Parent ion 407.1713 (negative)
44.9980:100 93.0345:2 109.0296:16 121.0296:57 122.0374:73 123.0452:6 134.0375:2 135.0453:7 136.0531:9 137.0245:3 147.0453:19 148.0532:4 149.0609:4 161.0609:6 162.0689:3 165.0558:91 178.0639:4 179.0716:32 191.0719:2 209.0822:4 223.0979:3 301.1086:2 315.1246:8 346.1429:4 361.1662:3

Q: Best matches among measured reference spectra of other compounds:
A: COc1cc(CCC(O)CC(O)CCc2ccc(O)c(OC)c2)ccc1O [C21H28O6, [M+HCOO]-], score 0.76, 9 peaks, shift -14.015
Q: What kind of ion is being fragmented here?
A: [M+HCOO]-
Q: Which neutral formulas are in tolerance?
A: C20H26O6 (+0.4 ppm), C16H30F4S2 (+1.6 ppm), C14H27N4O5P (+3.3 ppm), C13H29ClF2N4OS (+3.4 ppm); 34 CHNOPSFCl formulas within 5 ppm
Q: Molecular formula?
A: C20H26O6
Q: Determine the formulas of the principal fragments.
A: 315.1246 C18H19O5-, 179.0716 C10H11O3-, 165.0558 C9H9O3-, 147.0453 C9H7O2-, 136.0531 C8H8O2-, 122.0374 C7H6O2-, 121.0296 C7H5O2-, 109.0296 C6H5O2-
Q: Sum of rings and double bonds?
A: 8
Q: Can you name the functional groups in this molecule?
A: phenol, alcohol, methoxy, benzene ring
Q: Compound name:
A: Secoisolariciresinol
Q: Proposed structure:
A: COc1cc(CC(CO)C(CO)Cc2ccc(O)c(OC)c2)ccc1O
Q: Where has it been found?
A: Vitis vinifera, Taxus wallichiana, Solanum lycopersicum and 61 more
Q: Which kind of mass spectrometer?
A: Orbitrap ID-X
Q: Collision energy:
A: NCE 60%
